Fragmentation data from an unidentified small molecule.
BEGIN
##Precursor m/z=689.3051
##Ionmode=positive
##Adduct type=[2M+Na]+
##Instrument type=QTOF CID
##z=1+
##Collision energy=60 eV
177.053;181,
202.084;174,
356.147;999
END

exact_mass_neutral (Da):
333.1576
Ion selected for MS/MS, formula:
C36H46N2NaO10+
What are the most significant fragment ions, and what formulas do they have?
356.147 C18H23NNaO5+; 202.084 C10H13NNaO2+; 177.053 C8H10NaO3+
Fragment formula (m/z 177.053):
C8H10NaO3+
Deduce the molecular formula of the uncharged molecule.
C18H23NO5
What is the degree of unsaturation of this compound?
8
Does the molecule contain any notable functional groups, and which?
carboxylic acid; amide; benzene ring
Common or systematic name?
3-{[2-(2,3-dihydro-1,4-benzodioxin-6-yl)ethyl]carbamoyl}cyclohexane-1-carboxylic acid
Write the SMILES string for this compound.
O=C(O)C1CCCC(C(=O)NCCc2ccc3c(c2)OCCO3)C1
